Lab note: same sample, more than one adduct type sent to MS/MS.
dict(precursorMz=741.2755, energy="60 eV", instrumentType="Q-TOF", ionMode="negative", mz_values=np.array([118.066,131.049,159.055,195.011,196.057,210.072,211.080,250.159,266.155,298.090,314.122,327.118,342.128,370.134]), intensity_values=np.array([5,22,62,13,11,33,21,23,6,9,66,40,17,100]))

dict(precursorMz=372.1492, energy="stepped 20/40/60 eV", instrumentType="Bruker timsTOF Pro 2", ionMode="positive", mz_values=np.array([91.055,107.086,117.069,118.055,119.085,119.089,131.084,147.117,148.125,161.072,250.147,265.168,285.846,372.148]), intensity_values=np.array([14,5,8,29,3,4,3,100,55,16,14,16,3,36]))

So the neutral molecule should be 371.1414 from 741.2755 as [2M-H]-; 371.1419 from 372.1492 as [M+H]+.
{"formula": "C18H21N5O2S", "fragments": "from the [2M-H]- precursor, 370.134 C18H20N5O2S-; 211.080 C11H15O2S-", "smiles": "Cc1c(C)c(C)c(S(=O)(=O)Nc2cccc(-c3nnn[nH]3)c2)c(C)c1C"}
